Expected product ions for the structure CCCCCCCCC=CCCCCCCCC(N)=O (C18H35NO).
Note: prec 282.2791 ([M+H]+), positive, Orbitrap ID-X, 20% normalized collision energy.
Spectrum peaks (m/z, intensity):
(282.2798 m/z, 100) = C18H36NO+
(265.2531 m/z, 39) = C18H33O+
(247.2422 m/z, 47) = C18H31+
(135.1167 m/z, 29) = C10H15+
(111.1167 m/z, 34) = C8H15+
(97.1010 m/z, 44) = C7H13+
(95.0852 m/z, 29) = C7H11+
(83.0853 m/z, 38) = C6H11+
